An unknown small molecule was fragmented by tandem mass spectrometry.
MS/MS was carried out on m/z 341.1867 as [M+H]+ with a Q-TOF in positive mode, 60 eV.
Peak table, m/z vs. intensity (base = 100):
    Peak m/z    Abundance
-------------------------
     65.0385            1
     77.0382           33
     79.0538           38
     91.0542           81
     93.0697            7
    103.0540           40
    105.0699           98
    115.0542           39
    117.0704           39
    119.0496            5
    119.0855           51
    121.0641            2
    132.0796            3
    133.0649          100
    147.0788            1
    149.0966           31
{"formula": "C20H24N2O3", "groups": "alcohol; methoxy; urea; benzene ring", "smiles": "COc1ccc(C)cc1CCNC(=O)NC1c2ccccc2CC1O"}
